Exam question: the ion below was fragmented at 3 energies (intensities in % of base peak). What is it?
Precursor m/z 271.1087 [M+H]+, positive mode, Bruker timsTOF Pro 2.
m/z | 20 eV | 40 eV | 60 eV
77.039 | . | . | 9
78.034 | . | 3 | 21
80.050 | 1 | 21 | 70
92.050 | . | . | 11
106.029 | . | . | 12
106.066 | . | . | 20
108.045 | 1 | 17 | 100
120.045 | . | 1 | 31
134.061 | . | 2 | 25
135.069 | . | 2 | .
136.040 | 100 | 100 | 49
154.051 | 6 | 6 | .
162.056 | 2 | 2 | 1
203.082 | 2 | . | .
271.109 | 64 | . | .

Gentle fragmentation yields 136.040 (C7H6NO2+) as the main ion, while stronger fragmentation makes 108.045 (C6H6NO+) the main ion.
1. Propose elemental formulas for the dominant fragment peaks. 136.040 C7H6NO2+, 134.061 C8H8NO+, 120.045 C7H6NO+, 108.045 C6H6NO+, 106.066 C7H8N+, 106.029 C6H4NO+, 92.050 C6H6N+, 80.050 C5H6N+
2. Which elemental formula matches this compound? C15H14N2O3
3. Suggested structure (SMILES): O=C(c1coc(C2CC2)n1)N1CCOc2ccccc21
